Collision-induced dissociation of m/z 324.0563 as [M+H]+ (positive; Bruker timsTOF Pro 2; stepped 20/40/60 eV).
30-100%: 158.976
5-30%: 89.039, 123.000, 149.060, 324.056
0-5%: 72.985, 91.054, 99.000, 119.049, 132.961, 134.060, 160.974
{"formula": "C16H15Cl2NO2", "groups": "amide, methoxy, benzene ring, aryl chloride", "smiles": "c1ccc(C(=O)NCc2ccc(Cl)cc2Cl)cc1COC"}
